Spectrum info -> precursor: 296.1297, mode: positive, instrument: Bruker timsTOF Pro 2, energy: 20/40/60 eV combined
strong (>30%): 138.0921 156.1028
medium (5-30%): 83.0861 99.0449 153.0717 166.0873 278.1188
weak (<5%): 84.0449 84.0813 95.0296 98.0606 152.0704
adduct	[M+H]+
formula	C15H18FNO4
name	(1s,3s)-3-[2-(4-fluorophenoxy)-2-methylpropanamido]cyclobutane-1-carboxylic acid
smiles	CC(C)(Oc1ccc(F)cc1)C(=O)NC1CC(C(=O)O)C1
